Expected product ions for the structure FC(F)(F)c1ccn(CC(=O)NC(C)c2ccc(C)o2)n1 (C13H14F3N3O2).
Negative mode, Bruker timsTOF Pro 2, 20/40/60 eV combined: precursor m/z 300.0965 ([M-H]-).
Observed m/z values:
mzs <- c(68.9968, 82.0107, 89.0150, 109.0212, 129.0272, 135.0176, 149.0335, 300.0971)
intensities <- c(5, 9, 7, 7, 100, 14, 23, 33)
